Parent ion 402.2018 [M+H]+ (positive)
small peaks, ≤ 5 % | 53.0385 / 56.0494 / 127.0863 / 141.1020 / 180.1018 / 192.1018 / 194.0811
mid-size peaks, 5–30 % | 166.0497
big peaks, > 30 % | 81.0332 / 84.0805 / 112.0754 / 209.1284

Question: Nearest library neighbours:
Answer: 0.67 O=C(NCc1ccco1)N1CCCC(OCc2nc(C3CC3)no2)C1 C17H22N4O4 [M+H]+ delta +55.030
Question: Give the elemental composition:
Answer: C21H27N3O5
Question: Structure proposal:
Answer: CCOC(=O)c1c(C)[nH]c(C(=O)N2CCCC(C(=O)NCc3ccco3)C2)c1C
Question: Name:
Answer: ETHYL 5-(3-{[(FURAN-2-YL)METHYL]CARBAMOYL}PIPERIDINE-1-CARBONYL)-2,4-DIMETHYL-1H-PYRROLE-3-CARBOXYLATE
Question: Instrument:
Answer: Orbitrap ID-X
Question: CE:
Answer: NCE 60
